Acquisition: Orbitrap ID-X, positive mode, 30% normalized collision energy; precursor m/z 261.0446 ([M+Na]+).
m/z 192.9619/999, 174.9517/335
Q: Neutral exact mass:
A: 238.0554
Q: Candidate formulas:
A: C11H8F2N2O2 (0.0 ppm), C6H9ClF2N6 (+3.6 ppm), C14H7FN2O (+4.8 ppm), C8H9F3N2O3 (-4.8 ppm); 10 CHNOPSFCl formulas within 5 ppm
Q: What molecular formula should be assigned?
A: C11H8F2N2O2
